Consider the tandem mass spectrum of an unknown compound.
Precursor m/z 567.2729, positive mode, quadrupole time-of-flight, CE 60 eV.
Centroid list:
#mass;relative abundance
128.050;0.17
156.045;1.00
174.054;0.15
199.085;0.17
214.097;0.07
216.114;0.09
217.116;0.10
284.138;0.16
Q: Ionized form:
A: [2M+H]+
Q: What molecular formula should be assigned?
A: C16H17N3O2
Q: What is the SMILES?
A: CC1CC(=O)NCCN1C(=O)c1cncc2ccccc12
